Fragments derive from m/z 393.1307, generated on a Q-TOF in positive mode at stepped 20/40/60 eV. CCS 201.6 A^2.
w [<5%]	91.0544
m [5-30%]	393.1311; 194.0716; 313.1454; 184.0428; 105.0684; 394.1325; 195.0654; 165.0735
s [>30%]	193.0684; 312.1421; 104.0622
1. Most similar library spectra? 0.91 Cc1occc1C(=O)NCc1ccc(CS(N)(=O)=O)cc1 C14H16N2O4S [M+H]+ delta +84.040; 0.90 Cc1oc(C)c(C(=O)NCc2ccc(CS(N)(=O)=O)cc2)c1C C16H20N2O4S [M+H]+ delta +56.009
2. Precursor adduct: [M+H]+
3. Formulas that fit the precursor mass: C19H24N2O3S2 (+1.5 ppm), C16H28ClF3OS2 (+3.1 ppm), C14H26ClFO9 (-3.9 ppm), C13H27Cl2FN4O2S (+4.7 ppm); 161 CHNOPSFCl formulas within 10 ppm
4. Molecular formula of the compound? C19H24N2O3S2
5. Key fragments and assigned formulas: 312.1421 C19H22NOS+; 193.0684 C11H13OS+; 104.0622 C8H8+
6. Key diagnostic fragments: 91.0544 = benzyl/tropylium
7. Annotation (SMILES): NS(=O)(=O)Cc1ccc(CNC(=O)c2cc3c(s2)CCCCCC3)cc1
8. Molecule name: N-{[4-(sulfamoylmethyl)phenyl]methyl}-4H,5H,6H,7H,8H,9H-cycloocta[b]thiophene-2-carboxamide
